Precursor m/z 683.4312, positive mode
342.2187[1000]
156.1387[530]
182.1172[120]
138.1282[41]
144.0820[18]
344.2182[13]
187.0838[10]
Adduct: [2M+H]+
Formula: C20H27N3O2
Groups: urea; benzene ring; indole; piperidine
Smiles: C(=O)(NCCc1cccc2[nH]ccc12)N1CCC(C2CCCO2)CC1
Instrument: Bruker timsTOF Pro 2
Collision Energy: 40 eV
Ccs: 264.0
